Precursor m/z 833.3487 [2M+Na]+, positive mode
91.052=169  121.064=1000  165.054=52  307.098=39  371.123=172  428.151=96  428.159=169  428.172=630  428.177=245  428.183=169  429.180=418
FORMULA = C22H23N5O3
FRAGMENTS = 121.064 C8H9O+
SMILES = CCCCn1c(=O)[nH]c(=O)c2c1nc(-c1ccccn1)n2Cc1ccccc1OC
NAME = 3-butyl-7-[(2-methoxyphenyl)methyl]-8-(pyridin-2-yl)-2,3,6,7-tetrahydro-1H-purine-2,6-dione
INSTRUMENT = Bruker timsTOF Pro 2
COLLISION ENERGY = 60 eV
CCS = 283.8
